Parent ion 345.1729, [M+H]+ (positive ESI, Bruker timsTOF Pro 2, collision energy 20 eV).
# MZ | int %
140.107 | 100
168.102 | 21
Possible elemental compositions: C18H21FN4O2 (+2.2 ppm), C11H29N4O4PS (+2.6 ppm), C15H25ClF4N2 (+4.0 ppm), C15H25FN4O2S (-7.6 ppm), C16H29N2O2PS (-9.0 ppm); 54 CHNOPSFCl formulas within 10 ppm
Formula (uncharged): C18H21FN4O2
m/z 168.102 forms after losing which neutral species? C9H8FN3
Compute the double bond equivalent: 10
Predicted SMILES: CC(C)C(C(=O)Nc1ccc(-n2cccn2)c(F)c1)N1CCCC1=O
